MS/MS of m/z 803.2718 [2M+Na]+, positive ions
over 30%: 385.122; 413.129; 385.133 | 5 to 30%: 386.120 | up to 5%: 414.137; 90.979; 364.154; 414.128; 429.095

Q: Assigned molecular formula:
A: C18H17F3N6O
Q: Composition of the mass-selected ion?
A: C36H34F6N12NaO2+
Q: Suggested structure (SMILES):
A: C#CCCC1(CCC(=O)Nc2cc(-c3n[nH]c(C)n3)cc(C(F)(F)F)c2)N=N1
Q: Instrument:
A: Bruker timsTOF Pro 2
Q: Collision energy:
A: 40 eV
Q: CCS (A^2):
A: 263.2
